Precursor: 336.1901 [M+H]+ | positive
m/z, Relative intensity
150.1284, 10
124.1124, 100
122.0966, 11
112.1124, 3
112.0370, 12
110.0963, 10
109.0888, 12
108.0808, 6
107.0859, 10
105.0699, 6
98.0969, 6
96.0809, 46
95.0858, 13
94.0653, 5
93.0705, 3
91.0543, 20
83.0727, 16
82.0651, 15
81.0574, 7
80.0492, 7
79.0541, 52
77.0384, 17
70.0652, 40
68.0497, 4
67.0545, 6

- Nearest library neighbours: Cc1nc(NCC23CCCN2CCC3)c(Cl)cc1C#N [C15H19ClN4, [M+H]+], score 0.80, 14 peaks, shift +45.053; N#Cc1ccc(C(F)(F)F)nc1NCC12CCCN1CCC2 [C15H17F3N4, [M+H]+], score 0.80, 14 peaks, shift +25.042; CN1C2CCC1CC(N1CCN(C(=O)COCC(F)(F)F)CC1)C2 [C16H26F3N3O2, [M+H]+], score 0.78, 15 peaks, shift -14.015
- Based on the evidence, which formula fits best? C15H24F3N3O2
- Interpreted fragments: 124.1124 C8H14N+; 96.0809 C6H10N+; 91.0543 C7H7+; 79.0541 C6H7+; 70.0652 C4H8N+
- Which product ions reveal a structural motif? 70.0652 = pyrrolinium (proline/pyrrolidine immonium)
- Tentative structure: CC(=O)N1CCCC1C1CCCN1C(C)C(=O)NCC(F)(F)F
- Instrument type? Bruker timsTOF Pro 2
- Which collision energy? 60 eV
- Collision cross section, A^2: 171.4
